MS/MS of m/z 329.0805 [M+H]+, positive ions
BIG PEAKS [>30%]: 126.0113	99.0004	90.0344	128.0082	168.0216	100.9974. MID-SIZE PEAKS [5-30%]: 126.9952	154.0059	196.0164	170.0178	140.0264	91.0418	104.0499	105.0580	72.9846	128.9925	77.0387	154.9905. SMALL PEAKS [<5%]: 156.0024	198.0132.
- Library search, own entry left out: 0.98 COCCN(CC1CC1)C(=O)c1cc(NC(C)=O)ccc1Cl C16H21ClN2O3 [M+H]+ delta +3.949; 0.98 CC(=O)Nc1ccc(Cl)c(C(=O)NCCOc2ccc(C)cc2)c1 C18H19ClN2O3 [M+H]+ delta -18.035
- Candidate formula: C16H13ClN4O2
- Best-matching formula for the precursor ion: C16H14ClN4O2+
- 2D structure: CC(=O)Nc1ccc(Cl)c(C(=O)Nc2ccc3c[nH]nc3c2)c1
- Instrument: Bruker timsTOF Pro 2
- Energy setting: 60 eV
- CCS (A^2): 173.8
